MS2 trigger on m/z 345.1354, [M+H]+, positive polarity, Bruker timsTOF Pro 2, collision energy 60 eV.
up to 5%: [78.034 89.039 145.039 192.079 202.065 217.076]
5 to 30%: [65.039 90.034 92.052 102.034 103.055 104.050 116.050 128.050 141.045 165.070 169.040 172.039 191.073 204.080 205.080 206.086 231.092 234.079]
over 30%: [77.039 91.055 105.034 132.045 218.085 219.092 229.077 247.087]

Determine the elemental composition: C20H16N4O2
Structure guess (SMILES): c1ccc(Cn2cccn2)c(NC(=O)c2cc(-c3ccccc3)on2)c1
Best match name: 5-phenyl-N-{2-[(1H-pyrazol-1-yl)methyl]phenyl}-1,2-oxazole-3-carboxamide
